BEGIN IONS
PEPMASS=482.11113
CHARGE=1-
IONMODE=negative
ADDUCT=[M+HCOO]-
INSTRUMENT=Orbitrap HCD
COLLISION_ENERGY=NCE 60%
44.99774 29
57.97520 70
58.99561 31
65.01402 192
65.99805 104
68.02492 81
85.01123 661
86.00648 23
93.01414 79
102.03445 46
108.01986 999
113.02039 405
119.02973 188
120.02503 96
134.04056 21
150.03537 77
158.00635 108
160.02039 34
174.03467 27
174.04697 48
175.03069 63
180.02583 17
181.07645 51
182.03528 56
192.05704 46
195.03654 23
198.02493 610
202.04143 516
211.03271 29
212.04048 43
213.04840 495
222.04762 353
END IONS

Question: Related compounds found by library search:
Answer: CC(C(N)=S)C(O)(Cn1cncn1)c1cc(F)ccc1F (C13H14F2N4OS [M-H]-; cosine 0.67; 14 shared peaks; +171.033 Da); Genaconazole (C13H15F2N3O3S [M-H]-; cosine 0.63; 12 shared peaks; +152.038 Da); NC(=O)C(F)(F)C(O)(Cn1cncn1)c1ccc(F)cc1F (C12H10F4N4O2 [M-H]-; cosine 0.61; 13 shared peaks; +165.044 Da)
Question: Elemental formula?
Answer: C22H17F2N5OS
Question: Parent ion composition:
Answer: C23H18F2N5O3S-
Question: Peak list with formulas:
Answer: 113.02039 C6H3F2-, 108.01986 C4H2N3O-, 65.01402 C3HN2-
Question: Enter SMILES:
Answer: CC(c1nc(-c2ccc(C#N)cc2)cs1)C(O)(Cn1cncn1)c1cc(F)ccc1F
Question: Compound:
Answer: Isavuconazole
